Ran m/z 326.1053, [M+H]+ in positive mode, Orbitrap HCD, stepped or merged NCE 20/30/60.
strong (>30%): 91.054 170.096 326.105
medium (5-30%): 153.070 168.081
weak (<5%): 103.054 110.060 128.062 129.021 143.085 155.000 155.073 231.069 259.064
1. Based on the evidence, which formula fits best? C18H16ClN3O
2. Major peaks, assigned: 259.064 C14H12ClN2O+; 170.096 C12H12N+; 168.081 C12H10N+; 153.070 C12H9+; 91.054 C7H7+
3. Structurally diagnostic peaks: 91.054 = benzyl/tropylium
4. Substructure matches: amide; benzene ring; pyridine; aryl chloride
5. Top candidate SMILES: O=C(Nc1ccc(Cl)cn1)C(Cc1ccccc1)n1cccc1
